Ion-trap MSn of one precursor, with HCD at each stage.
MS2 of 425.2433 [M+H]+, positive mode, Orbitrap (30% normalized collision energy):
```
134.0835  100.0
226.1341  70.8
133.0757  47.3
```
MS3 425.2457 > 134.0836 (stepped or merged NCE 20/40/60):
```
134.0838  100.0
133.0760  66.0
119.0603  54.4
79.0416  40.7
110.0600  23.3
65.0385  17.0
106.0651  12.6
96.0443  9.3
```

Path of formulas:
C26H29N6+ -(C18H19N4)-> C8H10N2+
formula: C26H28N6
class: Organoheterocyclic compounds > Pyridines and derivatives > 2-pyridylmethylamines
name: TPEN
smiles: c1ccc(CN(CCN(Cc2ccccn2)Cc2ccccn2)Cc2ccccn2)nc1
